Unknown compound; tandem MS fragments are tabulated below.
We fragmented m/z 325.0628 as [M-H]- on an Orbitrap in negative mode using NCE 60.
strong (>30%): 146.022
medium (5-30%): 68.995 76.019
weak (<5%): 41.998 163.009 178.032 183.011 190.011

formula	C15H13F3N2OS
smiles	C1CC1(CNC(=O)c1ccc(C(F)(F)F)nc1)c1ccsc1
